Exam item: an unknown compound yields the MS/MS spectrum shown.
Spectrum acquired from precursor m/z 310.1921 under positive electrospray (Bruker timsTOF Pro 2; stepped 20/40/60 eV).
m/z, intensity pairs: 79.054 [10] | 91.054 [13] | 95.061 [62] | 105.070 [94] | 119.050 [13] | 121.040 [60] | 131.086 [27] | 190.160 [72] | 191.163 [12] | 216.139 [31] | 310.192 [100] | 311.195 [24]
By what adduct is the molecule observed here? [M+H]+. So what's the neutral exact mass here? 309.1841. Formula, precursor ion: C19H24N3O+. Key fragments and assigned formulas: 190.160 C13H20N+; 105.070 C8H9+; 95.061 C5H7N2+. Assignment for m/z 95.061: C5H7N2+. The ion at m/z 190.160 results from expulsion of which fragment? C6H4N2O. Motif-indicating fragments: 91.054 = benzyl/tropylium. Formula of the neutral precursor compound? C19H23N3O. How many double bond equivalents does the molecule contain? 10. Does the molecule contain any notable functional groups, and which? urea, benzene ring, pyridine. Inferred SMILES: Cc1cccc(C2CCCCCN2C(=O)Nc2ccncc2)c1.
